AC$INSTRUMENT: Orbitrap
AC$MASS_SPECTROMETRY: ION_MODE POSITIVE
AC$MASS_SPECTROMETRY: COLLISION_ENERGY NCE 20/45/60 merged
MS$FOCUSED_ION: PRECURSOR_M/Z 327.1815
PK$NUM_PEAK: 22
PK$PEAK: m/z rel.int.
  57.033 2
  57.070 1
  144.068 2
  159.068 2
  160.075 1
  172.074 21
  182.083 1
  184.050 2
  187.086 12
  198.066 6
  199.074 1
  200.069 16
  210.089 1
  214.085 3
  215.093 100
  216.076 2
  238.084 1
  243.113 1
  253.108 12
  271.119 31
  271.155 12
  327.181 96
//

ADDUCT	[M+H]+
FORMULA	C18H22N4O2
SMILES	CCC(=O)Nc1nn(CC(C)C)c2nc3ccc(OC)cc3cc12
NAME	N-(1-isobutyl-6-methoxy-1H-pyrazolo[3,4-b]quinolin-3-yl)propanamide
